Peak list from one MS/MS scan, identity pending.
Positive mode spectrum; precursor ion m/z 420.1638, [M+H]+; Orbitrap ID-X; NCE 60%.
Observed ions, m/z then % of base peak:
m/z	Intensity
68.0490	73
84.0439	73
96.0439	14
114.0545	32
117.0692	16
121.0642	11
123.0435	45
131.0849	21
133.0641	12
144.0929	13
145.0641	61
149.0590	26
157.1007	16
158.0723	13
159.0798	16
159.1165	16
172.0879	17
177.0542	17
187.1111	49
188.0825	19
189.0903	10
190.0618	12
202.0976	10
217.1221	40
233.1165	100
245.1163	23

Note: [M+H]+ assumed; M = 420.1638 - 1.0073 = 419.1565 Da.
Neutral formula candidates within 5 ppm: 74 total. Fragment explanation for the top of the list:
C14H22FN7O7 +0.1 ppm, 100%
C15H26N5O7P -1.1 ppm, 100%
C19H24F3NO6 +2.3 ppm, 100%
C21H25NO8 -3.6 ppm, 100%
Tied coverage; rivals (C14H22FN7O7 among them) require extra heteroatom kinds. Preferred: C21H25NO8, -3.6 ppm, RDBE 10.
Annotated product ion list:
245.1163 C15H17O3+, loss of C6H9NO5
233.1165 C14H17O3+, loss of C7H9NO5
217.1221 C14H17O2+, loss of C7H9NO6
187.1111 C13H15O+, loss of C8H11NO7
149.0590 C9H9O2+, loss of C12H17NO6
145.0641 C10H9O+, loss of C11H17NO7
114.0545 C5H8NO2+, loss of C16H18O6
84.0439 C4H6NO+, loss of C17H20O7
68.0490 C4H6N+, loss of C17H20O8
Portions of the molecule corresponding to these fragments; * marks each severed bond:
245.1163 *COc1ccc2c(CCCC)cc(=O)oc2c1C
233.1165 *Oc1ccc2c(CCCC)cc(=O)oc2c1C
217.1221 *c1ccc2c(CCCC)cc(=O)oc2c1C
Matched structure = EiM07-16978, C21H25NO8, Cc1c(OCC(=O)NC(CCC(=O)O)C(=O)O)ccc2c(CCCC)cc(=O)oc12
